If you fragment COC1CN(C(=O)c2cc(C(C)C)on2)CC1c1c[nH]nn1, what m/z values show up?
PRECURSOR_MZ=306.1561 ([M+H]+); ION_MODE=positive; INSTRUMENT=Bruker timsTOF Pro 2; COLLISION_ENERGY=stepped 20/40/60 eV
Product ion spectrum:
ms2 <- data.frame(mz = c(80.050, 92.049, 107.061, 112.076, 117.046, 135.056, 138.056, 145.040, 195.088, 228.113, 246.123, 274.130, 306.157),
  intensity = c(36, 19, 33, 14, 16, 23, 100, 9, 23, 8, 13, 14, 69),
  annotation = c("C5H6N+", "C6H6N+", "C6H7N2+", "C6H10NO+", "C7H5N2+", "C7H7N2O+", "C7H8NO2+", "C8H5N2O+", "C8H11N4O2+", NA, NA, "C13H16N5O2+", "C14H20N5O3+"))
Ion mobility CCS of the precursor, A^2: 172.8
